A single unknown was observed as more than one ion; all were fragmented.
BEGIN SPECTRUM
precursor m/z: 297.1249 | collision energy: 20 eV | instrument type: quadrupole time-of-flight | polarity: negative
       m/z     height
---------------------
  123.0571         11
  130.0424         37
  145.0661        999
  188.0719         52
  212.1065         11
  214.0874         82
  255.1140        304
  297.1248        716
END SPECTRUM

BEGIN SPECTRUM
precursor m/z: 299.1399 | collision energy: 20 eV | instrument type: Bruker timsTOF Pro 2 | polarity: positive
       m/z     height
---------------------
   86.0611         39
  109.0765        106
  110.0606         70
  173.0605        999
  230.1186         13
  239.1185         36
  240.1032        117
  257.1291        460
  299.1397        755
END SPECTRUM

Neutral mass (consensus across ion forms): 298.1322 from 297.1249 as [M-H]-, 298.1326 from 299.1399 as [M+H]+
Q: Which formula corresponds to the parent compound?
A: C17H18N2O3
Q: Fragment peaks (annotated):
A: from the [M+H]+ precursor, 257.1291 C15H17N2O2+; 239.1185 C15H15N2O+; 173.0605 C11H9O2+; 110.0606 C6H8NO+; 109.0765 C6H9N2+
Q: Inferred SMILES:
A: O=C(NCc1oc(C)nc1C)c1coc2ccc(CC)cc12
